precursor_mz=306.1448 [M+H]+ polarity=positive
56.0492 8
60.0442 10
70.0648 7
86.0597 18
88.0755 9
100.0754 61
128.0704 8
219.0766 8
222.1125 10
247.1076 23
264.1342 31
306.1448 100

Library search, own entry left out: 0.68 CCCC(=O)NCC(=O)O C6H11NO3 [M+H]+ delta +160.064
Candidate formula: C15H19N3O4
Precursor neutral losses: C2H2O (ketene) to 264.1342
Which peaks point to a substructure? 100.0754 = methylene-morpholinium
Which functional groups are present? amide, benzene ring, morpholine
Proposed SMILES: CC(=O)NN=Cc1ccc(OCC(=O)N2CCOCC2)cc1
Which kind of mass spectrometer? Orbitrap ID-X
Collision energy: stepped or merged NCE 20/30/60
